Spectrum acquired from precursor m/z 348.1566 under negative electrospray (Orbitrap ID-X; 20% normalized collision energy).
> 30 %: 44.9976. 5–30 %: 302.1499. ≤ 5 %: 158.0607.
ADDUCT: [M+HCOO]-
NEUTRAL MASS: 303.1583
CANDIDATE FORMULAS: C16H21N3O3 (+0.3 ppm), C12H25F3NO2P (+3.0 ppm), C13H22FN3O4 (-3.4 ppm), C10H22N7O2P (+3.8 ppm); 11 CHNOPSFCl formulas within 5 ppm
FORMULA: C16H21N3O3
FRAGMENTS: 302.1499 C16H20N3O3-
GROUPS: lactam; urea; benzene ring
SMILES: O=C(NCC1CCCO1)NC1CC(=O)N(c2ccccc2)C1
